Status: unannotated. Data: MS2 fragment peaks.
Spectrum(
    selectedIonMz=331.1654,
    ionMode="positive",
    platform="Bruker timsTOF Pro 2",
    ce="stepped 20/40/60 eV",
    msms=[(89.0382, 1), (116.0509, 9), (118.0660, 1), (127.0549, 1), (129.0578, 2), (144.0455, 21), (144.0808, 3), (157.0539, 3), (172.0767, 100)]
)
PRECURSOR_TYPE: [M+H]+
What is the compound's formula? C18H22N2O4
Best-matching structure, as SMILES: CCn1cc(C(=O)NC2(CC(=O)O)CCOCC2)c2ccccc21
Which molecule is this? 2-[4-(1-ethyl-1H-indole-3-amido)oxan-4-yl]acetic acid
